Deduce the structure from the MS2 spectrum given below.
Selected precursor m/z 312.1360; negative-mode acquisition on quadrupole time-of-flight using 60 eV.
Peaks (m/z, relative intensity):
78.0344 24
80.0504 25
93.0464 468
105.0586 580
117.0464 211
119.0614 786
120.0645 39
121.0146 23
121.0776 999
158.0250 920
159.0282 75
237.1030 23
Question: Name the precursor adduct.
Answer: [M-H]-
Question: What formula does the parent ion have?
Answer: C17H18N3O3-
Question: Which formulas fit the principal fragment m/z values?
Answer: 158.0250 C9H4NO2-; 121.0776 C7H9N2-; 119.0614 C7H7N2-; 117.0464 C7H5N2-; 105.0586 C7H7N-; 93.0464 C5H5N2-
Question: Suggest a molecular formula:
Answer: C17H19N3O3
Question: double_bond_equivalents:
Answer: 10
Question: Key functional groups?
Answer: ester, amide, methoxy, benzene ring, pyrazole
Question: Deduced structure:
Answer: COC(=O)Cc1cccc(NC(=O)c2[nH]nc3c2CCCC3)c1
